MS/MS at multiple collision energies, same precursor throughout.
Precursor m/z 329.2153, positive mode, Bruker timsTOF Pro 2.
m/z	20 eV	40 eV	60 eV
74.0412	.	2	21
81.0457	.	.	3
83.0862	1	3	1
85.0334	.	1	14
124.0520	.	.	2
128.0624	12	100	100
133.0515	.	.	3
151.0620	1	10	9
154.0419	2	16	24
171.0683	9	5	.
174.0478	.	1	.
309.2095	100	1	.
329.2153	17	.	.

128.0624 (C5H7FN3+) becomes the base peak at high energy, while 309.2095 (C16H26FN4O+) holds that role at low energy.
Q: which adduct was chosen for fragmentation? [M+H]+. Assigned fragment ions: 309.2095 C16H26FN4O+; 154.0419 C6H5FN3O+; 151.0620 C6H7N4O+; 128.0624 C5H7FN3+. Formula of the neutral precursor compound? C16H26F2N4O. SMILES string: CC1CCC(C)(CNC(=O)Nc2cnn(C)c2C(F)F)C1(C)C.
